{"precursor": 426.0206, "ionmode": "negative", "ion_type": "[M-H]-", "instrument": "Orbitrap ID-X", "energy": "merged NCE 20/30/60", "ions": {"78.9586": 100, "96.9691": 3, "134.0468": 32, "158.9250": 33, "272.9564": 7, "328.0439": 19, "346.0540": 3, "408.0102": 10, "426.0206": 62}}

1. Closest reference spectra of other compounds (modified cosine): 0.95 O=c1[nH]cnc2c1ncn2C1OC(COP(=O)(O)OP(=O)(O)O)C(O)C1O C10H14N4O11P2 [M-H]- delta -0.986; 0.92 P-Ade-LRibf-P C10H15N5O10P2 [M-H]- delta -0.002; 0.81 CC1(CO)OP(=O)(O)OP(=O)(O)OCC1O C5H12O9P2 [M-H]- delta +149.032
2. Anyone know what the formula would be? C10H15N5O10P2
3. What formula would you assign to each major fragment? 408.0102 C10H12N5O9P2-; 328.0439 C10H11N5O6P-; 158.9250 HO6P2-; 134.0468 C5H4N5-; 78.9586 O3P-
4. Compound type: Nucleosides, nucleotides, and analogues > Purine nucleotides > Purine ribonucleotides
5. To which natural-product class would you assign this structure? Carbohydrates > Nucleosides > Purine nucleos(t)ides
6. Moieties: alcohol; phosphate; imidazole; pyrimidine
7. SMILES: Nc1ncnc2c1ncn2C1OC(COP(=O)(O)OP(=O)(O)O)C(O)C1O
8. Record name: Adenosine 5'-diphosphate
9. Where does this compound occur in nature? Arabidopsis thaliana, Homo sapiens, Escherichia coli and others
